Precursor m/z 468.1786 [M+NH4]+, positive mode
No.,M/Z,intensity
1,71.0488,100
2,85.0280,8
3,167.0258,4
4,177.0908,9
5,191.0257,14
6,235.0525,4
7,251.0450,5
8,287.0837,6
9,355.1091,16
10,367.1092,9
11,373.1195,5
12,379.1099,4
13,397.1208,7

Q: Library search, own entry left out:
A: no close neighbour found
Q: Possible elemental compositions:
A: C23H27ClO7 (+0.5 ppm), C15H24F2N8O2S2 (+3.6 ppm), C16H29F2O10P (-4.1 ppm), C29H22O5 (-4.3 ppm); 139 CHNOPSFCl formulas within 5 ppm
Q: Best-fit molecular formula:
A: C23H27ClO7
Q: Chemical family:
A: Carbohydrates and carbohydrate conjugates
Q: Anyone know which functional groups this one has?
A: alcohol; benzene ring; aryl chloride
Q: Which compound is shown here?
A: Empagliflozin
Q: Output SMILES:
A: OCC1OC(c2ccc(Cl)c(Cc3ccc(OC4CCOC4)cc3)c2)C(O)C(O)C1O
Q: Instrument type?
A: Orbitrap ID-X
Q: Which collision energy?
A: NCE 20
